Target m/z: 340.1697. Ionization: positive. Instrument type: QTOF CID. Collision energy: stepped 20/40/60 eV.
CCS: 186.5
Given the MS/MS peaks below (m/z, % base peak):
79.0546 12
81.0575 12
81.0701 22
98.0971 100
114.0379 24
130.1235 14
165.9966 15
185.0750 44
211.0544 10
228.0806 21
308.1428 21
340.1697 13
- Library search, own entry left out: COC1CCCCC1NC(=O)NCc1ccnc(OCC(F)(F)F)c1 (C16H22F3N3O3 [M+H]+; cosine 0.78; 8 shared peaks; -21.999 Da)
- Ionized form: [M+H]+
- Assigned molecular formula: C16H25N3O3S
- What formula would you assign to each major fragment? 228.0806 C9H14N3O2S+, 185.0750 C8H13N2OS+, 114.0379 C5H8NS+, 98.0971 C6H12N+, 81.0701 C6H9+
- How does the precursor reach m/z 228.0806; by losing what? C7H12O
- List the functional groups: amide, methoxy, urea, thiophene
- Compound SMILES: CCNC(=O)c1cc(NC(=O)NCC2(CCOC)CC2)c(C)s1
